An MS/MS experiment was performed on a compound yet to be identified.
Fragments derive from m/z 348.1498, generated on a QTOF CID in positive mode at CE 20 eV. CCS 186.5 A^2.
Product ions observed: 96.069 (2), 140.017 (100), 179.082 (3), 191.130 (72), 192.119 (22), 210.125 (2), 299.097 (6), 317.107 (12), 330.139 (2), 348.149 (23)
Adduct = [M+H]+
Precursor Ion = C16H22N5O2S+
Neutral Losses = CH5N (methylamine) to 317.107
Formula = C16H21N5O2S
Groups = amide; lactam; pyrazole
Smiles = Cc1nsc(C)c1C(=O)NC1CCC(=O)N(C)C1c1ccnn1C
